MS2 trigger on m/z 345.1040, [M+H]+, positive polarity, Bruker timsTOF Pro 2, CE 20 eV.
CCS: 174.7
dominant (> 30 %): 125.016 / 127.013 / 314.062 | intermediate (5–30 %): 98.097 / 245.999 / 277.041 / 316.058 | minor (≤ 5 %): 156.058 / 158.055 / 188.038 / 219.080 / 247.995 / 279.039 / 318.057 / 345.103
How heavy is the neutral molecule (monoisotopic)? 344.0961. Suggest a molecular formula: C15H21ClN2O3S. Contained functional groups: amide, sulfonamide, benzene ring, aryl chloride. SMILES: CNS(=O)(=O)CC(=O)N(Cc1ccccc1Cl)C1CCCC1.
